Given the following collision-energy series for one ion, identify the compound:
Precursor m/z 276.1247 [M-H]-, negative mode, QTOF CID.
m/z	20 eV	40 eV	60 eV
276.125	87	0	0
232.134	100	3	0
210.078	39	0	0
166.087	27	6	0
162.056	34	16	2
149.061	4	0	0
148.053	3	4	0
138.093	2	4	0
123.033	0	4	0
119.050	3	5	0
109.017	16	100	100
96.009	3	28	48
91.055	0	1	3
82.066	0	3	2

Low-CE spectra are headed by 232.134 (C14H18NO2-); high-CE spectra are headed by 109.017 (C5H3NO2-).
Question: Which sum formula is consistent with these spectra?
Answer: C15H19NO4
Question: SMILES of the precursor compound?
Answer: CC(C)CC(C(=O)O)N1C(=O)C2C3C=CC(C3)C2C1=O
Question: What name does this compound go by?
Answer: 2-{3,5-dioxo-4-azatricyclo[5.2.1.0,2,6]dec-8-en-4-yl}-4-methylpentanoic acid
